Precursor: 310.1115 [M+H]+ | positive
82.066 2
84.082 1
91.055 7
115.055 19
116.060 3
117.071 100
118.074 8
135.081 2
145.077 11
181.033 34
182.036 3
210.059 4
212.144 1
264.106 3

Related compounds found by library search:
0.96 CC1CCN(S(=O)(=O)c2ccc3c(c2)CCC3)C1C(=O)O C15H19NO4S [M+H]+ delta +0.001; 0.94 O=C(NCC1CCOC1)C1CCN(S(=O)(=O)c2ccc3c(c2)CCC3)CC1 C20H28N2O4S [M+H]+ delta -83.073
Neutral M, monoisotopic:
309.1035
Candidate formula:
C15H19NO4S
Any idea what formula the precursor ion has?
C15H20NO4S+
State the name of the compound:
1-(2,3-dihydro-1H-indene-5-sulfonyl)piperidine-3-carboxylic acid
Deduced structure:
S(=O)(=O)(c1ccc2c(c1)CCC2)N1CCCC(C(=O)O)C1
Which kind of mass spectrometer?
Bruker timsTOF Pro 2
Energy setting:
40 eV
CCS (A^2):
166.2
